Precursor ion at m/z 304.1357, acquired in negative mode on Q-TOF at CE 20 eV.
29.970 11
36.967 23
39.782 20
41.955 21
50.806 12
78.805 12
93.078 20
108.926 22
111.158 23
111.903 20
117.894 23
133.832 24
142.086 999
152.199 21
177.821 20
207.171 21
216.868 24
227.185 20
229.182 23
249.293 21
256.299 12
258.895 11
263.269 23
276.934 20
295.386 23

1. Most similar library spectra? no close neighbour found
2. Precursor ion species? [M-H]-
3. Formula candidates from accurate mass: C17H20FNO3 (+0.8 ppm), C10H20FN7OS (-1.4 ppm), C12H21ClFN5O (+3.6 ppm), C12H23N3O4S (+6.7 ppm); 26 CHNOPSFCl formulas within 10 ppm
4. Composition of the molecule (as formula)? C17H20FNO3
5. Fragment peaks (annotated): 142.086 C7H12NO2-
6. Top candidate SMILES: CC1CN(C(=O)CC=Cc2ccc(F)cc2)CCC1C(=O)O
7. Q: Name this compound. 1-[4-(4-fluorophenyl)but-3-enoyl]-3-methylpiperidine-4-carboxylic acid
